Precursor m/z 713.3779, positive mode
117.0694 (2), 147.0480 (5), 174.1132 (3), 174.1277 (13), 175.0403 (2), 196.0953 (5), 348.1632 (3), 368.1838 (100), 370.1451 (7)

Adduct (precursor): [2M+Na]+
Neutral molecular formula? C20H27NO4
Moieties: carboxylic acid; amide; methoxy; benzene ring; piperidine
Which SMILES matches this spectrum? COCC1(C(=O)O)CCCN(C(=O)CC2CC(c3ccccc3)C2)C1
Which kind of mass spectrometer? Bruker timsTOF Pro 2
CE: 60 eV
Collision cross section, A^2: 254.6
